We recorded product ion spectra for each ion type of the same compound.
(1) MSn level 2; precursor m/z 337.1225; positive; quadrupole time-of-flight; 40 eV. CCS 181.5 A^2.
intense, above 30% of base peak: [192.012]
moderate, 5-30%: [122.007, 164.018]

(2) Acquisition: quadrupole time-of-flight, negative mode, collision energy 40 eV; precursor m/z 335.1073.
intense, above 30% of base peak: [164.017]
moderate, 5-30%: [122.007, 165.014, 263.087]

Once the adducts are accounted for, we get 336.1152 from 337.1225 as [M+H]+, 336.1146 from 335.1073 as [M-H]-.
FORMULA	C16H20N2O4S
FRAGMENTS	from the [M+H]+ precursor, 192.012 C9H6NO2S+; 164.018 C8H6NOS+; 122.007 C6H4NS+
SMILES	CC(C)CN(CCC(=O)O)C(=O)c1ccc2c(c1)NC(=O)CS2
NAME	3-[N-(2-methylpropyl)-1-(3-oxo-3,4-dihydro-2H-1,4-benzothiazin-6-yl)formamido]propanoic acid
